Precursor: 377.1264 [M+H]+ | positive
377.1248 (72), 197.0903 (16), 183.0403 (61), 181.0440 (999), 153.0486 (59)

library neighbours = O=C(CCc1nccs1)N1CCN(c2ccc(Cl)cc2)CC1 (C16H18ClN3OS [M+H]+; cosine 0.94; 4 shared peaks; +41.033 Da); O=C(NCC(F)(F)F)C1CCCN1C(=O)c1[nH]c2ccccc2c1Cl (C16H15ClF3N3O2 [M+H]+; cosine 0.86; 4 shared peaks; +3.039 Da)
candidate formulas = C15H19F3N4O2S (+2.8 ppm), C14H30Cl2N2OS2 (+3.9 ppm), C12H20N6O6S (+7.0 ppm), C15H25ClN4OS2 (+8.8 ppm), C14H25N4O2PS2 (+9.2 ppm); 133 CHNOPSFCl formulas within 10 ppm
formula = C15H19F3N4O2S
smiles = Cc1cc(C)nc(SCC(=O)N2CCCC2C(=O)NCC(F)(F)F)n1
instrument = Bruker timsTOF Pro 2
collision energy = 20 eV
ccs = 177.5
